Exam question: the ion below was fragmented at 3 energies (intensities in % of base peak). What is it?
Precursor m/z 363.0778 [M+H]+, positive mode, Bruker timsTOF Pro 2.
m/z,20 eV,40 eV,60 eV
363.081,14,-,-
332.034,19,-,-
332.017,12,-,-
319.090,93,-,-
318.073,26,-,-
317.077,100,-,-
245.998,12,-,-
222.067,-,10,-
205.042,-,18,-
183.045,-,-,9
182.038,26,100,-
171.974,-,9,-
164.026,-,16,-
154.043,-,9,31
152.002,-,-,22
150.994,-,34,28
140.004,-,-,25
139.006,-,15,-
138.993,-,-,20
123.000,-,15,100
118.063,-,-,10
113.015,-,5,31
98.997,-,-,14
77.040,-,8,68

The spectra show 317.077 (C13H18ClN2O3S+) as the strongest signal at low energy, with 123.000 (C7H4Cl+) taking its place at high energy.
- Top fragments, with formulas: 319.090 C13H20ClN2O3S+; 317.077 C13H18ClN2O3S+; 182.038 C9H9ClNO+; 164.026 C9H7ClN+; 154.043 C8H9ClN+; 152.002 C3H6NO4S+; 150.994 C8H4ClO+; 123.000 C7H4Cl+
- So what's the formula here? C14H19ClN2O5S
- Resolved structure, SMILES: CCCC(NS(=O)(=O)c1cc(C(=O)NC)cc(Cl)c1C)C(=O)O
